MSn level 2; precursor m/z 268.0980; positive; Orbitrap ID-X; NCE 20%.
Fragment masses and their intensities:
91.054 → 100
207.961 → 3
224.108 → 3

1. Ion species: [M+H]+
2. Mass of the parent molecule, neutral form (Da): 267.0907
3. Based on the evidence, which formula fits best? C13H14FNO4
4. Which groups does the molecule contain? carboxylic acid; carbamate; benzene ring; pyrrolidine
5. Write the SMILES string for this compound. c1(COC(=O)N2CC(F)CC2C(=O)O)ccccc1
